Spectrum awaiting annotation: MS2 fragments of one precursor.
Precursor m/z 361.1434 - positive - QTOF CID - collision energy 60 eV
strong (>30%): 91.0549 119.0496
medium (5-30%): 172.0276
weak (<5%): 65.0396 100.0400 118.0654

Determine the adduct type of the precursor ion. [M+H]+. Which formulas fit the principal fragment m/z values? 172.0276 C6H7ClN3O+, 119.0496 C8H7O+, 91.0549 C7H7+. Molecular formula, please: C18H21ClN4O2. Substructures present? amide; benzene ring; piperidine; aryl chloride. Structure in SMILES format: Cc1ccccc1C(=O)NC1CCN(c2cnn(C)c(=O)c2Cl)CC1.
